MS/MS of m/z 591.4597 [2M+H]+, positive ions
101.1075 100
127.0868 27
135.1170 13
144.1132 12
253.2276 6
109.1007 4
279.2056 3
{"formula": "C16H29N3O2", "fragments": "253.2276 C15H29N2O+, 144.1132 C6H14N3O+, 135.1170 C10H15+, 127.0868 C6H11N2O+, 101.1075 C5H13N2+", "name": "4-(3-cyclohexylbutanoyl)-1,4-diazepane-1-carboxamide", "smiles": "CC(CC(=O)N1CCCN(C(N)=O)CC1)C1CCCCC1", "instrument": "Bruker timsTOF Pro 2", "collision_energy": "60 eV", "ccs": "240.4"}
